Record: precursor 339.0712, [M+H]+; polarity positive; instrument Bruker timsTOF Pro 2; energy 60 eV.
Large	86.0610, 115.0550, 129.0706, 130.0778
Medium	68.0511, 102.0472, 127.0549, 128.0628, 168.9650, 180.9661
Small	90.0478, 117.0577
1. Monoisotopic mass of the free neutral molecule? 338.0630
2. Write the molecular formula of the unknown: C15H19BrN2O2
3. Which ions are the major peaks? 168.9650 C7H6Br+, 130.0778 C10H10+, 129.0706 C10H9+, 128.0628 C10H8+, 127.0549 C10H7+, 115.0550 C9H7+, 86.0610 C4H8NO+, 68.0511 C4H6N+
4. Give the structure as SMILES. O=C(NCC1(c2ccccc2Br)CC1)C1CC(O)CN1
